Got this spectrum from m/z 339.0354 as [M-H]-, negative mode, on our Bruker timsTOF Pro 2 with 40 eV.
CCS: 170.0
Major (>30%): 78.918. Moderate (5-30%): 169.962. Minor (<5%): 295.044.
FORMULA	C14H17BrN2O3
DIAGNOSTIC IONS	78.918 = bromide
RDBE	7
SMILES	Cc1c(Br)cncc1C(=O)N1CCCCC1CC(=O)O
